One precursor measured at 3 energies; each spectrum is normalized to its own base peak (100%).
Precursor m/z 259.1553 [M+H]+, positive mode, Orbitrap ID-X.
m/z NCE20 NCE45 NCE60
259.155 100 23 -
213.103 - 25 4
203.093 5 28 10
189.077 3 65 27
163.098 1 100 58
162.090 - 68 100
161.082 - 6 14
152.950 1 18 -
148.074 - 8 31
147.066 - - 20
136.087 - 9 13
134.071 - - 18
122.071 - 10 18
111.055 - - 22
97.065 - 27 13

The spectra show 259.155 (C14H19N4O+) as the strongest signal at low energy, with 162.090 (C8H10N4+) taking its place at high energy.
{"fragments": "203.093 C10H11N4O+; 189.077 C9H9N4O+; 163.098 C8H11N4+; 162.090 C8H10N4+; 161.082 C8H9N4+; 148.074 C7H8N4+; 147.066 C7H7N4+; 134.071 C7H8N3+", "formula": "C14H18N4O", "smiles": "Cc1nn(C)c2ncc(NC(=O)C3CC3(C)C)cc12"}
